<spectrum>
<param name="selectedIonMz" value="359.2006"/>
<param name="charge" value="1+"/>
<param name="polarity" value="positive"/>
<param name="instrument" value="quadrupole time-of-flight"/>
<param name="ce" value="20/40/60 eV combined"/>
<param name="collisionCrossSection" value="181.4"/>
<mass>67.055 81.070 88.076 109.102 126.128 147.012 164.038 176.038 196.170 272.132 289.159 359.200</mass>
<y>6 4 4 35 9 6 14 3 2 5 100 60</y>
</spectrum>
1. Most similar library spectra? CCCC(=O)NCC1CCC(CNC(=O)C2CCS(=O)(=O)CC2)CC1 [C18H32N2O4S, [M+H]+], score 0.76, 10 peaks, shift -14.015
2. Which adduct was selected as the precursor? [M+H]+
3. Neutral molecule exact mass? 358.1926
4. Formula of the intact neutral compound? C17H30N2O4S
5. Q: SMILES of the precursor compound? CCCC(=O)NCC1CCC(CNC(=O)C2CCCS2(=O)=O)CC1
